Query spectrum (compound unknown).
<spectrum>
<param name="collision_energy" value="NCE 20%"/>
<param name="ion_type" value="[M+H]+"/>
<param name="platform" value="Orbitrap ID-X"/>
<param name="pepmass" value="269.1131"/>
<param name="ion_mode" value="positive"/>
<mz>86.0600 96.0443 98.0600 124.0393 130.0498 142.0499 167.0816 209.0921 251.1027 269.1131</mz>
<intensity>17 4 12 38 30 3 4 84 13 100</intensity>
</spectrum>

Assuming [M+H]+, what neutral mass results? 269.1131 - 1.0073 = 268.1058 Da.
My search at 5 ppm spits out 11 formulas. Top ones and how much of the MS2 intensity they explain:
C12H16N2O5 -0.4 ppm, 100%
C10H18F2N2O2S +0.4 ppm, 80%
C7H17ClN6O3 +2.8 ppm, 70%
Preferred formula C12H16N2O5 -- -0.4 ppm, RDBE 6, strongest fragment support.
Annotated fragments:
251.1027 C12H15N2O4+, loss of water (H2O)
209.0921 C10H13N2O3+, loss of acetic acid (C2H4O2)
130.0498 C5H8NO3+, loss of C7H9NO2
124.0393 C6H6NO2+, loss of C6H11NO3
86.0600 C4H8NO+, loss of C8H9NO4
Each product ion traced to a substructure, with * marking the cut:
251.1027 *C(=O)CC1COCCN1C(=O)c1oc(C)nc1C
209.0921 *C1COCCN1C(=O)c1oc(C)nc1C
124.0393 *C(=O)c1oc(C)nc1C
86.0600 *C1COCCN1*
Compound: Cc1nc(C)c(C(=O)N2CCOCC2CC(=O)O)o1; Formula: C12H16N2O5
